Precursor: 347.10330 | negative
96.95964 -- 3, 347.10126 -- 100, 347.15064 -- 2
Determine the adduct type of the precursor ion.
[M-H]-
neutral_monoisotopic_mass:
348.1104
Which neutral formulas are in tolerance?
C10H14F2N8O4 (-0.1 ppm), C12H20N4O6S (+0.6 ppm), C21H17FN2S (+2.7 ppm), C12H21Cl2F3N4 (+3.0 ppm), C19H19F2O2P (+4.3 ppm); 49 CHNOPSFCl formulas within 5 ppm
What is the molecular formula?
C12H20N4O6S
Formula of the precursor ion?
C12H19N4O6S-
Can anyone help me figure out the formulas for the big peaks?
96.95964 HO4S-
Molecule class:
Organic acids and derivatives > Carboxylic acids and derivatives
What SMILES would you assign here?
O=C(NC1CCNCC1)C1CCC2CN1C(=O)N2OS(=O)(=O)O
Name:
Relebactam
Instrument:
Orbitrap ID-X
Which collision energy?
20% (normalized)
